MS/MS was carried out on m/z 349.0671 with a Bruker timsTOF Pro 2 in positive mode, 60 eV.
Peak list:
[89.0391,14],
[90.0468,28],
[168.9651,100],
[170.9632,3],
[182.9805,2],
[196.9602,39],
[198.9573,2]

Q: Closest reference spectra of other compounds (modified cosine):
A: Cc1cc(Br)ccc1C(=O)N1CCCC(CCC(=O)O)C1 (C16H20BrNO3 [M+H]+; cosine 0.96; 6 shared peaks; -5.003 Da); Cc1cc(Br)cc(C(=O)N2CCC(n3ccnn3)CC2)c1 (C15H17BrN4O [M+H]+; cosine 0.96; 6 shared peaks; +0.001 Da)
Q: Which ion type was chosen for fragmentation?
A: [M+H]+
Q: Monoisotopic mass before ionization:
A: 348.0586
Q: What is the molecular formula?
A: C15H17BrN4O
Q: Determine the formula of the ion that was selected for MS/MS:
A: C15H18BrN4O+
Q: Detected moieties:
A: amide; benzene ring; piperidine; aryl bromide
Q: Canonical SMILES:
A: Cc1cc(Br)cc(C(=O)N2CCC(n3cncn3)CC2)c1
